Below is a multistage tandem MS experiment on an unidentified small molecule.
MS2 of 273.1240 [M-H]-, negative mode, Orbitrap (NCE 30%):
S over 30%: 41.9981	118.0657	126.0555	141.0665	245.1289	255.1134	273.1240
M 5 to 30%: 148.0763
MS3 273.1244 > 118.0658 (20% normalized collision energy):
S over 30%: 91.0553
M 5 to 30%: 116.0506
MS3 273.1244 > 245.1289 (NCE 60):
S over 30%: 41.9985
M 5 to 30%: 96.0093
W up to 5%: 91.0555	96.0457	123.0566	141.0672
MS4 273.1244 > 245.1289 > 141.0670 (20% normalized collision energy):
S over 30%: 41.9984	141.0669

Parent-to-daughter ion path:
C15H17N2O3- -(C7H9NO3)-> C8H8N-
C15H17N2O3- -(CO)-> C14H17N2O2- -(C8H8)-> C6H9N2O2-
1. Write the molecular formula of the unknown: C15H18N2O3
2. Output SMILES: O=C1CC(C(=O)NC2c3ccccc3CC2O)CCN1
